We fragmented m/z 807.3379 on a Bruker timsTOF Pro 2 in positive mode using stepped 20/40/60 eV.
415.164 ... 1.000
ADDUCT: [2M+Na]+
FORMULA: C23H24N2O4
PRECURSOR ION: C46H48N4NaO8+
